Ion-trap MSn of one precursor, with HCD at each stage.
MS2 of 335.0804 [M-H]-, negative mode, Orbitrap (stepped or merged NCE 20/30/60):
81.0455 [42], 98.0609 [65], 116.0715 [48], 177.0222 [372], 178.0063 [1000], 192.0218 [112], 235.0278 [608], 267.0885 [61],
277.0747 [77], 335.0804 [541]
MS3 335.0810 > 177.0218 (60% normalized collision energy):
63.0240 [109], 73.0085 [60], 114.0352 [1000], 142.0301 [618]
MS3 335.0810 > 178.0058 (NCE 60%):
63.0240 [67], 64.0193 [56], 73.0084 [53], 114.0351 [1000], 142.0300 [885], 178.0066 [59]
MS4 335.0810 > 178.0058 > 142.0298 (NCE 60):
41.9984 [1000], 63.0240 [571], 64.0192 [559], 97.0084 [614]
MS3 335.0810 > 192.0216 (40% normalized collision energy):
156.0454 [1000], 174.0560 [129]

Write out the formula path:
C16H16ClN2O4- -(C7H11NO3)-> C9H5ClNO- -(ClH)-> C9H4NO-
C16H16ClN2O4- -(C6H9NO3)-> C10H7ClNO-
{"formula": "C16H17ClN2O4", "smiles": "OC(=O)CCCCNC(=O)COc1ccc(Cl)c2cccnc12"}
